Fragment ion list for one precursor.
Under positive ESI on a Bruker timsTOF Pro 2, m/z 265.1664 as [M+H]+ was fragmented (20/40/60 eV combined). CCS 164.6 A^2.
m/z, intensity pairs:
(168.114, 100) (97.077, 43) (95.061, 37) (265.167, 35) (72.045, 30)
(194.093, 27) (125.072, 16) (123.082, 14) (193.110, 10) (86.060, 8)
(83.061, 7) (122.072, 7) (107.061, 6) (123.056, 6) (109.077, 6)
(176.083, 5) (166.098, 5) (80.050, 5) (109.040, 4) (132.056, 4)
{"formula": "C13H20N4O2", "smiles": "C=C(C)CNC(=O)N1CCOC(c2ccnn2C)C1"}
